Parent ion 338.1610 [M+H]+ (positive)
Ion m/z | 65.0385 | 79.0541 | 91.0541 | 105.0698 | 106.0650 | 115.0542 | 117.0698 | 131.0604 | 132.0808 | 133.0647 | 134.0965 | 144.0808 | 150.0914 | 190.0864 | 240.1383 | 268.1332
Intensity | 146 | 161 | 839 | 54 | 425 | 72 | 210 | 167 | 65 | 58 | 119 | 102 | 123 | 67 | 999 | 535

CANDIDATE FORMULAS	C18H19N5O2 (-0.4 ppm), C18H27NOS2 (+0.9 ppm), C12H25Cl2N7 (-3.3 ppm), C17H23NO6 (+3.5 ppm), C15H25F2NO3S (+4.2 ppm); 18 CHNOPSFCl formulas within 5 ppm
FORMULA	C18H19N5O2
FRAGMENTS	268.1332 C17H18NO2+, 240.1383 C16H18NO+, 91.0541 C7H7+
DIAGNOSTIC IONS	91.0541 = benzyl/tropylium
GROUPS	amide, alcohol, benzene ring
SMILES	O=C(NC(CO)Cc1ccccc1)C(c1ccccc1)n1cnnn1
INSTRUMENT	Orbitrap ID-X, MSn scans merged into one pseudo-MS2
COLLISION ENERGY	NCE 15/20/40/60 merged
